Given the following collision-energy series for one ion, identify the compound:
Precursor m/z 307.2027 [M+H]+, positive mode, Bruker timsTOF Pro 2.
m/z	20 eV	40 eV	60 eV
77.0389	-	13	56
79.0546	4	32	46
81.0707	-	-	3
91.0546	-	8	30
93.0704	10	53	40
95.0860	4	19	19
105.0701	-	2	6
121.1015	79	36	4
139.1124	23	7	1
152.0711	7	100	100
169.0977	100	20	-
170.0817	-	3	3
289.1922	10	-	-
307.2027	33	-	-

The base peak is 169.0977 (C8H13N2O2+) when the collision energy is low and 152.0711 (C8H10NO2+) when it is high.
Annotate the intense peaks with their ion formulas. 169.0977 C8H13N2O2+, 152.0711 C8H10NO2+, 139.1124 C9H15O+, 121.1015 C9H13+, 95.0860 C7H11+, 93.0704 C7H9+, 91.0546 C7H7+, 79.0546 C6H7+. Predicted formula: C17H26N2O3. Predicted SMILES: n1oc(C(C)(C)C)cc1C(=O)NC1CCOC12CCCCC2.
